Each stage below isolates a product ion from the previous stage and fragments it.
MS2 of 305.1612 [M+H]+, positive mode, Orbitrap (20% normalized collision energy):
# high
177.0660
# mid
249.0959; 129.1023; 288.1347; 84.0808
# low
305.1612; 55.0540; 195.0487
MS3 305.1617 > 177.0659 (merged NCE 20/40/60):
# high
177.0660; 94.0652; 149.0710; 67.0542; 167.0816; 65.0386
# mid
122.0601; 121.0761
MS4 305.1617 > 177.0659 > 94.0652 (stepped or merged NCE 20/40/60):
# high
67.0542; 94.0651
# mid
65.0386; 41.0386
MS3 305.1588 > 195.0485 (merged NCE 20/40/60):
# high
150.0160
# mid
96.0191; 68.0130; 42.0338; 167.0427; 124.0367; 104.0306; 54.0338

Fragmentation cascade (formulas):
C15H21N4O3+ -(C6H12N2O)-> C9H9N2O2+ -(C3HNO2)-> C6H8N+
{"formula": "C15H20N4O3", "smiles": "NC(=O)C1CCCCN1C(=O)Cn1cnc2c(c1=O)CCC2"}
